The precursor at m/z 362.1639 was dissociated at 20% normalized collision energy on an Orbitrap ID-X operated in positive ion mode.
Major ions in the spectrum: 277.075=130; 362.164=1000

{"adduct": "[M+H]+", "candidate_formulas": "C17H23N5O2S (-1.7 ppm), C18H24N3O3P (+3.0 ppm), C11H29Cl2N7S (-4.4 ppm); 34 CHNOPSFCl formulas within 5 ppm", "formula": "C17H23N5O2S", "smiles": "O=C(CC1CCN(c2nnc(-c3ccon3)s2)CC1)NC1CCCC1"}
